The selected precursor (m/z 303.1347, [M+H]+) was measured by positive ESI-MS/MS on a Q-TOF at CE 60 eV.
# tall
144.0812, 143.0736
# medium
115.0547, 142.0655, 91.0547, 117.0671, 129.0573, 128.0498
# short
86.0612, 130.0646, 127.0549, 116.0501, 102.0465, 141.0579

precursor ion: C16H19N2O4+
diagnostic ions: 130.0646 = indolylmethyl (quinolinium)
formula: C16H18N2O4
rdbe: 9
groups: carboxylic acid; amide; benzene ring; indole; morpholine
smiles: C(C(=O)N1CCOC(C(=O)O)C1)c1c[nH]c2cc(C)ccc12
name: 4-[2-(6-methyl-1H-indol-3-yl)acetyl]morpholine-2-carboxylic acid
